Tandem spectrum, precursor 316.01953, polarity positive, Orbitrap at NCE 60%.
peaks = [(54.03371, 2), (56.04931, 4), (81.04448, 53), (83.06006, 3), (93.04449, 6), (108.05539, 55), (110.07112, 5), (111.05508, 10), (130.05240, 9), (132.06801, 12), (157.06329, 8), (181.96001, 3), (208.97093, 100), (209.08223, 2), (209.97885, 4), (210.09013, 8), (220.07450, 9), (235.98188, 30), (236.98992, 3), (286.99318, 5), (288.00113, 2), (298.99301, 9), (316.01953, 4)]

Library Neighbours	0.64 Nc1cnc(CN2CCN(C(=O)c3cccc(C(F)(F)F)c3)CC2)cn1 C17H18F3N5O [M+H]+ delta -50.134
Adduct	[M+H]+
Formula	C13H10BrN5
Fragments	235.98188 C9H7BrN3+; 220.07450 C13H8N4+; 208.97093 C8H6BrN2+; 108.05539 C5H6N3+; 81.04448 C4H5N2+
Groups	benzene ring, pyrimidine, aryl bromide
Smiles	Brc1ccc2ncnc(NCc3ncccn3)c2c1
Name	6-bromo-N-[(pyrimidin-2-yl)methyl]quinazolin-4-amine
